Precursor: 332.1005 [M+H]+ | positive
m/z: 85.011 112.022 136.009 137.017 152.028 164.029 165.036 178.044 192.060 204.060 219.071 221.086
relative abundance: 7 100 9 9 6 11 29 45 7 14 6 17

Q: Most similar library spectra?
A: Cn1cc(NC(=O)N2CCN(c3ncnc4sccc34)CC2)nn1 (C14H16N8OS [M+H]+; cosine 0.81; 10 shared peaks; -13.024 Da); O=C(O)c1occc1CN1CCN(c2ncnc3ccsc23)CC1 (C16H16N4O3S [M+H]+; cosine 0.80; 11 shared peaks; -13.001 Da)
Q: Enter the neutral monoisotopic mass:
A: 331.0925
Q: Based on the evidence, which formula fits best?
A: C15H17N5S2
Q: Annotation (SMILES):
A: Cc1ncsc1CN1CCN(c2ncnc3sccc23)CC1
Q: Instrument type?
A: Bruker timsTOF Pro 2
Q: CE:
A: 40 eV
Q: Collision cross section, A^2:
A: 182.0
